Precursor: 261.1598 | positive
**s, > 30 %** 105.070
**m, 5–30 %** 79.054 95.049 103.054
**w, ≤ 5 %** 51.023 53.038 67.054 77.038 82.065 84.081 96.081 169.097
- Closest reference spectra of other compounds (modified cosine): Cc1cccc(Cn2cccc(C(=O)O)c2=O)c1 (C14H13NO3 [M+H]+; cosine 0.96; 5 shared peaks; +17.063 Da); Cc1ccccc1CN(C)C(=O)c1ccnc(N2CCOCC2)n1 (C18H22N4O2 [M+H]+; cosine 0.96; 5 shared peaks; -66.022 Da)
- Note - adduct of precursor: [M+H]+
- Enter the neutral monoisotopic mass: 260.1525
- Neutral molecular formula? C15H20N2O2
- Assigned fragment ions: 105.070 C8H9+; 103.054 C8H7+; 96.081 C6H10N+; 95.049 C6H7O+; 79.054 C6H7+
- What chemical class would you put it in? Organoheterocyclic compounds > Azaspirodecane derivatives
- What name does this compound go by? fenspiride
- Enter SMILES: O=C1NCC2(CCN(CCc3ccccc3)CC2)O1
- Which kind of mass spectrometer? Orbitrap ID-X
- Which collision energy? NCE 60%
